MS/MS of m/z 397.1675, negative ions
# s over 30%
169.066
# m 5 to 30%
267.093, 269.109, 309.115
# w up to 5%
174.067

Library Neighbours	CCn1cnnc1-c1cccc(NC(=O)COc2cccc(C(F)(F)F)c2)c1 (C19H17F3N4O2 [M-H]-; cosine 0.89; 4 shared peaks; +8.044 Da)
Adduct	[M-H]-
Candidate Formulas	C24H22N4O2 (+1.3 ppm), C16H32ClN2O5P (+2.6 ppm), C21H26N4O2S (-7.2 ppm), C16H23FN6O5 (+8.5 ppm); 102 CHNOPSFCl formulas within 10 ppm
Formula	C24H22N4O2
Precursor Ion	C24H21N4O2-
Fragments	169.066 C12H9O-
Name	2-{[1,1'-biphenyl]-4-yloxy}-N-[3-(4-methyl-4H-1,2,4-triazol-3-yl)phenyl]propanamide
Smiles	CC(Oc1ccc(-c2ccccc2)cc1)C(=O)Nc1cccc(-c2nncn2C)c1
Instrument	Bruker timsTOF Pro 2
Collision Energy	60 eV
Ccs	208.0
